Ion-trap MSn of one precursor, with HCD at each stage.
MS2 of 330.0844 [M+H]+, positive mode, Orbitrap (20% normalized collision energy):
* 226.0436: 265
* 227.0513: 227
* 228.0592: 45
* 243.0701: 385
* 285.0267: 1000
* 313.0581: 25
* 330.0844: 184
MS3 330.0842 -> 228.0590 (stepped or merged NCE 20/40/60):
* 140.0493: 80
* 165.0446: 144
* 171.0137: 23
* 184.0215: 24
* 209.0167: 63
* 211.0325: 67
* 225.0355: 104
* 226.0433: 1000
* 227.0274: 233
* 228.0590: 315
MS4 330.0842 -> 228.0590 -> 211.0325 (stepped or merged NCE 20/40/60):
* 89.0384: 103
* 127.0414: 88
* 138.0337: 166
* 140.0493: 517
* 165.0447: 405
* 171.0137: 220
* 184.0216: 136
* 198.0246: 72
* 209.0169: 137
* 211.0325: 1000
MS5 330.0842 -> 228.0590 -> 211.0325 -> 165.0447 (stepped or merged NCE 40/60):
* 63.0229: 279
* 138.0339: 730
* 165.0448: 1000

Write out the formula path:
C15H16N5S2+ -(C3H6N2S)-> C12H10N3S+ -(H3N)-> C12H7N2S+ -(CH2S)-> C11H5N2+
Question: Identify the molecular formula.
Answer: C15H15N5S2
Question: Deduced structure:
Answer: CCNC(=S)NNc1ncnc2scc(-c3ccccc3)c12
